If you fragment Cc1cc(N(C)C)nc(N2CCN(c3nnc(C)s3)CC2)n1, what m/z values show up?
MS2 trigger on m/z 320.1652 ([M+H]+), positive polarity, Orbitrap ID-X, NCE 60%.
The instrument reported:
mass_to_charge: 42.034; ab: 2; ann: C2H4N+
mass_to_charge: 95.060; ab: 7; ann: C5H7N2+
mass_to_charge: 99.001; ab: 4; ann: C3H3N2S+
mass_to_charge: 107.060; ab: 3; ann: C6H7N2+
mass_to_charge: 109.076; ab: 7
mass_to_charge: 119.060; ab: 2; ann: C7H7N2+
mass_to_charge: 136.087; ab: 6; ann: C7H10N3+
mass_to_charge: 142.043; ab: 19; ann: C5H8N3S+
mass_to_charge: 154.097; ab: 11
mass_to_charge: 168.059; ab: 4; ann: C7H10N3S+
mass_to_charge: 177.113; ab: 3; ann: C9H13N4+
mass_to_charge: 179.129; ab: 100; ann: C9H15N4+
mass_to_charge: 190.121; ab: 2; ann: C10H14N4+
mass_to_charge: 205.145; ab: 25; ann: C11H17N4+
mass_to_charge: 264.128; ab: 2
